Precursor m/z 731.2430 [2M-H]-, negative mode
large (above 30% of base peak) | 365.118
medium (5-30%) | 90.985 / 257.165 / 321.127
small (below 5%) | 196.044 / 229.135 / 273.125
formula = C17H22N2O5S
smiles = O=C(NC1(C(=O)O)CCCCC1)c1cccc(N2CCCS2(=O)=O)c1
instrument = Bruker timsTOF Pro 2
collision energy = 60 eV
ccs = 251.5
